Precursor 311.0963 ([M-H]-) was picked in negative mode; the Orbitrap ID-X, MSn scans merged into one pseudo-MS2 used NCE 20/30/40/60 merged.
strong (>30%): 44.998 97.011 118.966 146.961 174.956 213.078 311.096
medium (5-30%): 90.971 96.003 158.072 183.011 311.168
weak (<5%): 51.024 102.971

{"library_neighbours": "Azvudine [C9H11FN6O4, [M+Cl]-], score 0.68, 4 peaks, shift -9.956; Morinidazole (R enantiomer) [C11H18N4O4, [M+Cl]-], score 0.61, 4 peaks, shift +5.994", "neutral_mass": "312.1045", "formula": "C16H16N4OS", "precursor_ion": "C16H15N4OS-", "fragments": "213.078 C11H9N4O-, 158.072 C9H8N3-, 97.011 C5H5S-, 96.003 C5H4S-", "smiles": "Cn1cc(-c2cc(CNC(=O)Cc3cccs3)ccn2)cn1"}
